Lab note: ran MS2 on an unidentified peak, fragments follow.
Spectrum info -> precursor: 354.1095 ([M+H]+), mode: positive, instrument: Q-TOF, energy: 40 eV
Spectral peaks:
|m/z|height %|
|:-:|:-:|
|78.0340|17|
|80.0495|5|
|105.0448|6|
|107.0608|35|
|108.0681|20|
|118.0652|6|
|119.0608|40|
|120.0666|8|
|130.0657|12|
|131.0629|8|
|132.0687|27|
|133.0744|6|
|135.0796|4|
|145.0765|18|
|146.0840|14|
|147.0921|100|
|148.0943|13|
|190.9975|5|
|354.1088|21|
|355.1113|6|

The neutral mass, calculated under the [M+H]+ assumption, is 354.1095 - 1.0073 = 353.1022 Da.
Taking C16H17F2N3O2S from the 92 candidates at 10 ppm (+3.6 ppm error, RDBE 9).
Main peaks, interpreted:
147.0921 C9H11N2+, loss of C7H7F2NO2S
146.0840 C9H10N2+, loss of C7H8F2NO2S
145.0765 C9H9N2+, loss of C7H9F2NO2S
132.0687 C8H8N2+, loss of C8H10F2NO2S
119.0608 C7H7N2+, loss of C9H11F2NO2S
118.0652 C8H8N+, loss of C8H10F2N2O2S
108.0681 C6H8N2+, loss of C10H10F2NO2S
107.0608 C6H7N2+, loss of C10H11F2NO2S
78.0340 C5H4N+, loss of C11H14F2N2O2S
Cleavage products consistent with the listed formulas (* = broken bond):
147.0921 *C1CCN(c2ccccn2)C1
146.0840 *C1CCN(c2ccccn2)C1
145.0765 *C1CCN(c2ccccn2)C1
132.0687 *CCN(C*)c1ccccn1
Final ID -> Cc1cc(S(=O)(=O)NC2CCN(c3ccccn3)C2)c(F)cc1F | C16H17F2N3O2S
